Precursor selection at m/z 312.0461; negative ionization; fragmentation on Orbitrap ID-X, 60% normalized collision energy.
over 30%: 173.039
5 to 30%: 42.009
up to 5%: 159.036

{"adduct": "[M-H]-", "formula": "C15H9ClFN5", "groups": "benzene ring; indole; aryl fluoride; aryl chloride", "smiles": "c1(-n2nnnc2-c2c[nH]c3ccc(F)cc23)ccc(Cl)cc1"}
